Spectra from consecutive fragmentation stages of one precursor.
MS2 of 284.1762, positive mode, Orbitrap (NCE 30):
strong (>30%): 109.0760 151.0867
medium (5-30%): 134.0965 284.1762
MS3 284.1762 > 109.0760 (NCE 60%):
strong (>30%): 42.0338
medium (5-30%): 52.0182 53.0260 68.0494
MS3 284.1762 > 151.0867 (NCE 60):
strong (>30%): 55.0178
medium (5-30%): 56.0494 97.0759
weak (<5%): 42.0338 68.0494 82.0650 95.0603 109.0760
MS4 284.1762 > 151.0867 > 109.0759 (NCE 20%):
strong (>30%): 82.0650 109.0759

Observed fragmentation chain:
C17H22N3O+ -(C11H13NO)-> C6H9N2+
C17H22N3O+ -(C9H11N)-> C8H11N2O+ -(C2H2O)-> C6H9N2+
{"adduct": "[M+H]+", "formula": "C17H21N3O", "smiles": "Cc1n[nH]c(C)c1CCC(=O)N1CC(C)c2ccccc21"}
